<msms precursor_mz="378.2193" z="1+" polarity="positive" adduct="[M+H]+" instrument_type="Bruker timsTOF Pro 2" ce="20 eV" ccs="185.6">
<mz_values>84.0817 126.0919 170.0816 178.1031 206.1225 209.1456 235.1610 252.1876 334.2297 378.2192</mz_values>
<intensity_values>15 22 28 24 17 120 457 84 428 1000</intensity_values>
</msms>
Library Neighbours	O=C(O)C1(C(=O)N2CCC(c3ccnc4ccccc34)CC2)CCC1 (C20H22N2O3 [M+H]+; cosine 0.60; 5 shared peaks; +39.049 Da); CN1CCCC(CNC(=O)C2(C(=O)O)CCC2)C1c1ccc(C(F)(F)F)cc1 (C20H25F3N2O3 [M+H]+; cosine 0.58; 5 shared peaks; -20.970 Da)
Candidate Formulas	C20H28FN3O3 (+1.5 ppm), C14H30F3N3O5 (-4.6 ppm), C15H31N5O4S (+6.2 ppm), C18H28ClN7 (+6.8 ppm), C18H27F4N3O (+7.9 ppm); 44 CHNOPSFCl formulas within 10 ppm
Formula	C20H28FN3O3
Smiles	CCN1CCN(c2ccc(F)cc2C(C)NC(=O)C2(C(=O)O)CCC2)CC1
